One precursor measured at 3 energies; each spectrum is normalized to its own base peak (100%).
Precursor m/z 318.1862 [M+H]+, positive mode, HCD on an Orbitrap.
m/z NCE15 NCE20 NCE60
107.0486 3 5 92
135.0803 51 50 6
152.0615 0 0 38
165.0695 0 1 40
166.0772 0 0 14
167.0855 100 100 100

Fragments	167.0855 C13H11+; 166.0772 C13H10+; 165.0695 C13H9+; 135.0803 C9H11O+; 107.0486 C7H7O+
Formula	C22H23NO
Smiles	CCOc1ccc(CNC(c2ccccc2)c2ccccc2)cc1
